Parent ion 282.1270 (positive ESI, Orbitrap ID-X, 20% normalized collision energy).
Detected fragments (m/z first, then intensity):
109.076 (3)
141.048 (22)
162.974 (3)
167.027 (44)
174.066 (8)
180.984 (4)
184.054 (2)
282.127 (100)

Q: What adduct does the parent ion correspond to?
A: [M+H]+
Q: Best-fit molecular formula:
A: C13H19N3O2S
Q: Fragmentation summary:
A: 167.027 C7H7N2OS+; 141.048 C6H9N2S+
Q: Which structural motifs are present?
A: amide; thiazole
Q: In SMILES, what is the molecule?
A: CC(NC(=O)c1cnc(NC2CC2)s1)C1CCOC1
